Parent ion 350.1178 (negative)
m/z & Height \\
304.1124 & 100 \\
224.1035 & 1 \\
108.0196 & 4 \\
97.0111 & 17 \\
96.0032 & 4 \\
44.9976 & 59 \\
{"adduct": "[M+HCOO]-", "candidate_formulas": "C15H19N3O2S (-0.7 ppm), C8H19N9S2 (-2.9 ppm), C10H19F4N3OS (+3.6 ppm), C12H20FN3O3S (-4.4 ppm); 22 CHNOPSFCl formulas within 5 ppm", "formula": "C15H19N3O2S", "precursor_ion": "C16H20N3O4S-", "smiles": "O=C(Cc1cccs1)Nc1cnn(CC2CCOCC2)c1", "instrument": "Orbitrap ID-X", "collision_energy": "merged NCE 15/20/60"}
